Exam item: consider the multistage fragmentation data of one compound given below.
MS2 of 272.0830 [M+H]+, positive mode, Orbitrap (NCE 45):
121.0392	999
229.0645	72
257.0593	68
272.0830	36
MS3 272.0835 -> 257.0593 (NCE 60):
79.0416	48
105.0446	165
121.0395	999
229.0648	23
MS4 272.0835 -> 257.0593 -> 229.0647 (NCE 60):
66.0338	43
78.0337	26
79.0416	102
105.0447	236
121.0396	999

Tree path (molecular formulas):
C14H11FN3O2+ -(CH3)-> C13H8FN3O2+ -(CO)-> C12H8FN3O+
Q: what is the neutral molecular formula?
C14H10FN3O2
Give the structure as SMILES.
n1oc(-c2cccc(OC)c2F)nc1-c1ccncc1
